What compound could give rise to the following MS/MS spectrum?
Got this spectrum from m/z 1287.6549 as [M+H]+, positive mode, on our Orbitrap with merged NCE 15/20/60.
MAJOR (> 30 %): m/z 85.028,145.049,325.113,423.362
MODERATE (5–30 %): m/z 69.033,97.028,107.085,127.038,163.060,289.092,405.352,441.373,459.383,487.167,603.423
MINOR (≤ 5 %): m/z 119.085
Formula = C60H102O29
Groups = alcohol, glycoside, steroid-type tetracycle
Name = Isomogroside V
Smiles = C1=C2C(CCC(OC3OC(CO)C(OC4OC(CO)C(O)C(O)C4O)C(O)C3O)C2(C)C)C2(C)C(O)CC3(C)C(C(C)CCC(OC4OC(COC5OC(CO)C(O)C(O)C5O)C(O)C(O)C4OC4OC(CO)C(O)C(O)C4O)C(C)(C)O)CCC3(C)C2C1
